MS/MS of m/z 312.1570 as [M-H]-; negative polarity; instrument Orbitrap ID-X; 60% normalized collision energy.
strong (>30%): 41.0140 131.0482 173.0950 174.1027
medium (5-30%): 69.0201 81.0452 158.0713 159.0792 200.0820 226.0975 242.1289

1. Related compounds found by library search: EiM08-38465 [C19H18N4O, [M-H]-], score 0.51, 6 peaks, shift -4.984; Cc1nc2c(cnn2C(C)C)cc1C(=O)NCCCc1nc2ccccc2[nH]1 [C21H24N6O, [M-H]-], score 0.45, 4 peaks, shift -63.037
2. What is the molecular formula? C15H19N7O
3. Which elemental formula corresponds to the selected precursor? C15H18N7O-
4. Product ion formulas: 242.1289 C14H16N3O-, 226.0975 C13H12N3O-, 200.0820 C11H10N3O-, 174.1027 C10H12N3-, 173.0950 C10H11N3-, 159.0792 C9H9N3-, 158.0713 C9H8N3-, 131.0482 C7H5N3-
5. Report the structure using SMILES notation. CC(C)c1nc2ccc(NC(=O)CCCn3cnnn3)cc2[nH]1
